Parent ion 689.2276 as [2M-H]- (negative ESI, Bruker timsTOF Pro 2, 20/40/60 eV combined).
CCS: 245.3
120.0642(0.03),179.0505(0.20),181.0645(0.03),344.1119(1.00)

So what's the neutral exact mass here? 345.1176. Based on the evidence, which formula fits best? C19H17F2NO3. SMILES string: O=C(O)c1ccccc1-c1ccccc1C(=O)N1CCCC(F)(F)C1.
